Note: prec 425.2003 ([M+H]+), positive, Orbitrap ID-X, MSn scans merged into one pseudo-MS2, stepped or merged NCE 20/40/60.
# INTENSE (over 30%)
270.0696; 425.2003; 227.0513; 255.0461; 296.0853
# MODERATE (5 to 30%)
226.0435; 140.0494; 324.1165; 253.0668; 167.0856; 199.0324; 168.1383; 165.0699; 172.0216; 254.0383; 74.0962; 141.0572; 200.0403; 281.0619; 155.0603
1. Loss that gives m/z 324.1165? C5H11NO
2. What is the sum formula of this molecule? C23H28N4O2S
3. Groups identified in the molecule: amide; methoxy; benzene ring; pyridine; piperidine; thiazole
4. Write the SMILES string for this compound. CCN(CC)C(=O)C1CCN(c2nc3ccc(-c4cccc(OC)c4)nc3s2)CC1
5. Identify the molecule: N,N-DIETHYL-1-[5-(3-METHOXYPHENYL)-[1,3]THIAZOLO[5,4-B]PYRIDIN-2-YL]PIPERIDINE-4-CARBOXAMIDE
